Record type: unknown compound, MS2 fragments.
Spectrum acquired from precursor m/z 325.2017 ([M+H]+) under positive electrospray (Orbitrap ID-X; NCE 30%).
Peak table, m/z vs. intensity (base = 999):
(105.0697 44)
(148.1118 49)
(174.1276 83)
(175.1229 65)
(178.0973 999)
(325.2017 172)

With [M+H]+ as the ion type, we get M = 325.2017 - 1.0073 = 324.1944.
Note: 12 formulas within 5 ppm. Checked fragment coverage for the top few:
C19H32S2 -0.4 ppm, 4%
C9H22F2N10O -0.6 ppm, 16%
C19H24N4O -1.8 ppm, 100%
C11H26ClFN8 -2.7 ppm, 87%
C12H21FN10 +2.9 ppm, 19%
C19H24N4O accounts for the largest share of fragment intensity and is selected (-1.8 ppm, RDBE 10).
Given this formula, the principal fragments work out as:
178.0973 C9H12N3O+, loss of C10H13N
175.1229 C11H15N2+, loss of C8H10N2O
174.1276 C12H16N+, loss of C7H9N3O
148.1118 C10H14N+, loss of C9H11N3O
105.0697 C8H9+, loss of C11H16N4O
Assign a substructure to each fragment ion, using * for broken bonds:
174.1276 *CCN(CC*)CCc1ccccc1
105.0697 *CCc1ccccc1
On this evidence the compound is 1-cyclopropyl-3-[4-(2-phenylethyl)piperazin-1-yl]-1,2-dihydropyrazin-2-one (C19H24N4O), SMILES O=c1c(N2CCN(CCc3ccccc3)CC2)nccn1C1CC1.
